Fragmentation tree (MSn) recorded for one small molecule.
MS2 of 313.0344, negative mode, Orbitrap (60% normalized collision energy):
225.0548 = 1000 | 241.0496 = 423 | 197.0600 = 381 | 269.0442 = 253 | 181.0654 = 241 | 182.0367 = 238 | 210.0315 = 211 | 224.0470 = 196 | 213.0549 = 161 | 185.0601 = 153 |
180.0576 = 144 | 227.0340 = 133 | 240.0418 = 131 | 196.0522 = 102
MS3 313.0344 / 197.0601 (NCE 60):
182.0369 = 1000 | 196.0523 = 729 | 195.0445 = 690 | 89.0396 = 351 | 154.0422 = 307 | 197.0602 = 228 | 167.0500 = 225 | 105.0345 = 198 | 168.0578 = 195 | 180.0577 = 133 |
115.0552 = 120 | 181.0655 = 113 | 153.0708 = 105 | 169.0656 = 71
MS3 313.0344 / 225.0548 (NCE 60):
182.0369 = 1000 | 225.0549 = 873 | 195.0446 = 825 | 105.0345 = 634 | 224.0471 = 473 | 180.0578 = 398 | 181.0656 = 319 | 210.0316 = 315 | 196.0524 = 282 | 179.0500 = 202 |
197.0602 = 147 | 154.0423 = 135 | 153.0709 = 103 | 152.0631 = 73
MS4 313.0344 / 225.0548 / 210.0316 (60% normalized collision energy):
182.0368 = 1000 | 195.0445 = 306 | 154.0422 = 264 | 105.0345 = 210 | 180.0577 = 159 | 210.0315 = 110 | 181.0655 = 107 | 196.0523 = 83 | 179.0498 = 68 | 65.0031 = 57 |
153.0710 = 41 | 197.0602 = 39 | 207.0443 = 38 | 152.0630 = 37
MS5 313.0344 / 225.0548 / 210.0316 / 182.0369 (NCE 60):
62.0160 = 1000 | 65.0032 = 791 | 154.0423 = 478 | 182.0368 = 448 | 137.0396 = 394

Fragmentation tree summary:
C16H9O7-, minus C3O5 gives C13H9O2-
C16H9O7-, minus C2O4 gives C14H9O3-, minus CH3 gives C13H6O3-, minus CO gives C12H6O2-
1. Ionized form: [M-H]-
2. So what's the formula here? C16H10O7
3. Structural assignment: c1(O)c(C(=O)O)c(C)cc2c1C(=O)c1c(O)cc(O)cc1C2=O
4. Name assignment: Endocrocin
5. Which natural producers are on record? Cortinarius sanguineus, Cortinarius cinnabarinus and 2 more
